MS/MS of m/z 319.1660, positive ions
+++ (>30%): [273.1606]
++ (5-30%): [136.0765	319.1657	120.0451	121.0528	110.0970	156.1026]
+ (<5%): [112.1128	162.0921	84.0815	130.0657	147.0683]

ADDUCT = [M+H]+
FORMULA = C17H22N2O4
PRECURSOR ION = C17H23N2O4+
SMILES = COc1ccccc1N1CCC(N2CCCCC2C(=O)O)C1=O
INSTRUMENT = Bruker timsTOF Pro 2
COLLISION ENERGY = 20/40/60 eV combined
CCS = 174.3
